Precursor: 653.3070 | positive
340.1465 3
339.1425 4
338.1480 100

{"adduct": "[2M+Na]+", "formula": "C17H21N3O3", "instrument": "Bruker timsTOF Pro 2", "collision_energy": "20 eV", "ccs": "250.5"}
